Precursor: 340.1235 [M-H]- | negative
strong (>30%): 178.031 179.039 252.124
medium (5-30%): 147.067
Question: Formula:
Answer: C17H19N5OS
Question: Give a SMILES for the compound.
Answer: Cc1ccc(NC(=O)C(C)Sc2nc3nc(C)cc(C)n3n2)cc1
Question: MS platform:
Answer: Orbitrap ID-X
Question: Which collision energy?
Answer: 30% (normalized)
